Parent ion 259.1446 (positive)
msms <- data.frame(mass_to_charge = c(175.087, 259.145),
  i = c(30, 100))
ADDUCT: [M+H]+
FORMULA: C15H18N2O2
SMILES: Cc1cccc2nc(N3CCOCC4(CC4)C3)oc12
NAME: 8-(7-methyl-1,3-benzoxazol-2-yl)-5-oxa-8-azaspiro[2.6]nonane
INSTRUMENT: Orbitrap ID-X
COLLISION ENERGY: 20% (normalized)
